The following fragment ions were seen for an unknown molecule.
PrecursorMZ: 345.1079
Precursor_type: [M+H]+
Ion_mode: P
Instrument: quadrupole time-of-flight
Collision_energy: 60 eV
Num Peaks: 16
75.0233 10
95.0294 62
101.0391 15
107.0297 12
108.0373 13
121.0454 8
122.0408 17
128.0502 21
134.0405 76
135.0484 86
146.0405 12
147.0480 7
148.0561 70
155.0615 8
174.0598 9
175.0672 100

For [M+H]+ the neutral molecule weighs 345.1079 - 1.0073 = 344.1006.
formula_candidates=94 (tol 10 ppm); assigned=C18H17FN2O2S; error=+3.3 ppm; rdbe=11
Working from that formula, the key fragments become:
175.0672 C10H8FN2+, loss of C8H10O2S
146.0405 C9H5FN+, loss of C9H13NO2S
95.0294 C6H4F+, loss of C12H14N2O2S
75.0233 C6H3+, loss of C12H15FN2O2S
Output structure O=S(=O)(CCc1ccccc1)Cc1ccn(-c2cccc(F)c2)n1, formula C18H17FN2O2S.
